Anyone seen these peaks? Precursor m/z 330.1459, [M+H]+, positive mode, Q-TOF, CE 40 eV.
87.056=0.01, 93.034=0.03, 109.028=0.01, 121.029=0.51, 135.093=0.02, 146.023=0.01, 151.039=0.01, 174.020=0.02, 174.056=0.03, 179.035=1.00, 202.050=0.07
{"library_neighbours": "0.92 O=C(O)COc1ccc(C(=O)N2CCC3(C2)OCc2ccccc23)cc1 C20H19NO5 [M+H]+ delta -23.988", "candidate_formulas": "C14H26ClF2NOS (-1.7 ppm), C17H19N3O4 (+3.2 ppm), C15H21F2N3OS (+3.9 ppm), C17H19F4NO (-5.0 ppm); 47 CHNOPSFCl formulas within 10 ppm", "formula": "C17H19N3O4", "precursor_ion": "C17H20N3O4+", "smiles": "O=C(O)COc1ccc(C(=O)NC2CCCC2n2cccn2)cc1"}
